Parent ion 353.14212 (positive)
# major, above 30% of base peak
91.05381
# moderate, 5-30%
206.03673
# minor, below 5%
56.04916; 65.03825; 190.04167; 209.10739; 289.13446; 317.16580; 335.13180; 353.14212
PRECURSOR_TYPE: [M+H]+
Monoisotopic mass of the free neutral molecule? 352.1342
Formula: C21H21ClN2O
Fragment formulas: 209.10739 C14H13N2+; 206.03673 C11H9ClNO+; 91.05381 C7H7+
Informative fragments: 91.05381 = benzyl/tropylium
What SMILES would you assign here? OC1(c2cc3ccccc3nc2Cl)CCN(Cc2ccccc2)CC1
Instrument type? Orbitrap ID-X
Energy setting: NCE 45
